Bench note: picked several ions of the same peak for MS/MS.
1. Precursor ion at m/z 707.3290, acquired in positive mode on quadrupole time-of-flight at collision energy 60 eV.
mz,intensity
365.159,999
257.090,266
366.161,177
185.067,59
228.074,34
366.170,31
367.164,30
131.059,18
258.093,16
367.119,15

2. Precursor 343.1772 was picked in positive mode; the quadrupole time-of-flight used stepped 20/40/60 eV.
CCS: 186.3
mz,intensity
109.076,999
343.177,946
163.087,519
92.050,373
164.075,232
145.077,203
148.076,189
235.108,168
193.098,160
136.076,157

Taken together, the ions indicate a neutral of 342.1699 from 707.3290 as [2M+Na]+; 342.1699 from 343.1772 as [M+H]+.
{"formula": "C18H22N4O3", "fragments": "from the [2M+Na]+ precursor, 365.159 C18H22N4NaO3+, 257.090 C12H14N2NaO3+, 228.074 C10H11N3NaO2+", "smiles": "c1(C)cccc(NC(=O)CCNC(=O)c2noc3c2CCCCC3)n1"}
